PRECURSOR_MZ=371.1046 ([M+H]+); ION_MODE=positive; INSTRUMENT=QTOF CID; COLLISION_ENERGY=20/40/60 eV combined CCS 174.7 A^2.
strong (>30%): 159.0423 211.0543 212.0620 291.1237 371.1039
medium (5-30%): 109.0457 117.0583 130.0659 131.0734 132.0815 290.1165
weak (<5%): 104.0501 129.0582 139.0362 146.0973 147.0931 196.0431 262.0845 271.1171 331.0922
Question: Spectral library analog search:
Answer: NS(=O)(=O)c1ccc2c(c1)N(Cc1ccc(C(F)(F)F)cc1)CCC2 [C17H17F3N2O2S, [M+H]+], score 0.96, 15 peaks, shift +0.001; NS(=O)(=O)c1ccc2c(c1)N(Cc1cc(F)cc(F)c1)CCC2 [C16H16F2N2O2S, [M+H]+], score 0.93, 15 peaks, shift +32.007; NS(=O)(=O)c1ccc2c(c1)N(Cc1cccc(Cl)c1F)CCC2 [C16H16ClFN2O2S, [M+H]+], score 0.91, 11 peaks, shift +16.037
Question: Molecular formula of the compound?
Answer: C17H17F3N2O2S
Question: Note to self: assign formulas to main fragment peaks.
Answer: 291.1237 C17H16F3N+, 159.0423 C8H6F3+, 131.0734 C9H9N+
Question: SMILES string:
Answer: NS(=O)(=O)c1ccc2c(c1)N(Cc1ccccc1C(F)(F)F)CCC2
